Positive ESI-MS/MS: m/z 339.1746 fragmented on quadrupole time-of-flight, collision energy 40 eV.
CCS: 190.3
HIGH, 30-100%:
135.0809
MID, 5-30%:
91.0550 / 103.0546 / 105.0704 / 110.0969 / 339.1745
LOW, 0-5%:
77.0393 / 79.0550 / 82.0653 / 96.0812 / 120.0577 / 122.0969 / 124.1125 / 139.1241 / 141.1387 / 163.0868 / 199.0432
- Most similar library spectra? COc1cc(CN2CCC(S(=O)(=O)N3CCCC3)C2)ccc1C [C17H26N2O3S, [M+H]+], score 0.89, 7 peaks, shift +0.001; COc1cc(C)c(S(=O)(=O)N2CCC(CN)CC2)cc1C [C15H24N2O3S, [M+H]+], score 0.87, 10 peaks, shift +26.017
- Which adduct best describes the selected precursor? [M+H]+
- Enter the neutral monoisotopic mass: 338.1664
- Formula: C17H26N2O3S
- Which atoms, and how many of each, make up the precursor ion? C17H27N2O3S+
- Precursor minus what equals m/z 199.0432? C8H16N2
- Canonical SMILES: COc1c(C)cc(C)cc1S(=O)(=O)N1CCC2(CCNC2)CC1
